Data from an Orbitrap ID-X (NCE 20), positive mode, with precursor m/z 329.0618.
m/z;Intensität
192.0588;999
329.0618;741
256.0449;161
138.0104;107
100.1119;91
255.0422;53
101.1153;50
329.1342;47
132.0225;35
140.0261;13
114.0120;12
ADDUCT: [M+H]+
NEUTRAL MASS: 328.0549
FORMULA: C16H13ClN4S
FRAGMENTS: 192.0588 C9H10N3S+, 138.0104 C7H5ClN+
GROUPS: thioether, benzene ring, aryl chloride
SMILES: Clc1ccccc1C1Nn2c(Cc3ccccc3)nnc2S1
